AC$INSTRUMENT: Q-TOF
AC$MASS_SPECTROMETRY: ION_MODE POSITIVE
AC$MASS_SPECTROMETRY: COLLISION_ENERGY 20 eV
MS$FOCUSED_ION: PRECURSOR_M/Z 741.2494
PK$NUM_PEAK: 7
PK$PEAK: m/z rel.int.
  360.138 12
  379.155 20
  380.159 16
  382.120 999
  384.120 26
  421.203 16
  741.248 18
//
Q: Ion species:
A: [2M+Na]+
Q: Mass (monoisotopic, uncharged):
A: 359.1304
Q: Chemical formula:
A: C18H21N3O3S
